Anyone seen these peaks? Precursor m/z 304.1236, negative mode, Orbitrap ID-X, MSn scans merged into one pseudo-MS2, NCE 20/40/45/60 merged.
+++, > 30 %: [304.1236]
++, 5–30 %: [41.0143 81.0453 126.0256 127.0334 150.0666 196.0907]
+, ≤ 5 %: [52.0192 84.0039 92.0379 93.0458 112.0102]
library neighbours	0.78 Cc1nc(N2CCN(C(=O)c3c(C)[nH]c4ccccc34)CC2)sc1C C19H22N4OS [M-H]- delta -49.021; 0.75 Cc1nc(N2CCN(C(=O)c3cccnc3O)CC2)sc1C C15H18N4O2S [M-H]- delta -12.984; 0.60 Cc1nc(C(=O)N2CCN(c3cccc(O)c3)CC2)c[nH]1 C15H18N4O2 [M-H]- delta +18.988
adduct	[M-H]-
candidate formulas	C14H19N5OS (-0.5 ppm), C8H18F3N5O4 (-0.7 ppm), C15H25Cl2NO (-1.5 ppm), C9H22F2N3O4P (-2.4 ppm), C13H23NO5S (+3.9 ppm); 14 CHNOPSFCl formulas within 5 ppm
formula	C14H19N5OS
precursor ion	C14H18N5OS-
fragments	196.0907 C9H14N3S-, 126.0256 C5H6N2S-, 81.0453 C4H5N2-
smiles	Cc1nc(N2CCN(C(=O)c3cn[nH]c3C)CC2)sc1C
